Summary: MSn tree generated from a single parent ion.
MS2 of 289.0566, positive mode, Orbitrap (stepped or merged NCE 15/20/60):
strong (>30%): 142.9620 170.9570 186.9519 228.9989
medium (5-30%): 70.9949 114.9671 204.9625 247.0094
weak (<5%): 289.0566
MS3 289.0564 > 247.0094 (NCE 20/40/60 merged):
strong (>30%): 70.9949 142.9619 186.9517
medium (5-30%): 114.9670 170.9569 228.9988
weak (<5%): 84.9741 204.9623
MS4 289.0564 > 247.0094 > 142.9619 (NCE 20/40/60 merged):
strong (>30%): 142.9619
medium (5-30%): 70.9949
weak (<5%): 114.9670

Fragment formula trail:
C12H17O4S2+ -(C3H6)-> C9H11O4S2+ -(C4H8O3)-> C5H3OS2+
Adduct: [M+H]+
Formula: C12H16O4S2
Class: Dicarboxylic acids and derivatives
Name: malotilate
Smiles: CC(C)OC(=O)C(C(=O)OC(C)C)=C1SC=CS1
